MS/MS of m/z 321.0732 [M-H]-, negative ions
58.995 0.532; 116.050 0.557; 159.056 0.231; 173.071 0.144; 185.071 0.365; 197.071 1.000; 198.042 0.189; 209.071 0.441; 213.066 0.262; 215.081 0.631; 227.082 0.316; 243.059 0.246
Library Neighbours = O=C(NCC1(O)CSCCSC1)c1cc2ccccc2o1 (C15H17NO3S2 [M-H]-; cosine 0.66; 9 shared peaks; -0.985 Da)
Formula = C15H18N2O2S2
Rdbe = 8
Smiles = O=C(NCC1(O)CSCCSC1)c1cc2ccccc2[nH]1
Instrument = Orbitrap ID-X
Collision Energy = NCE 45%
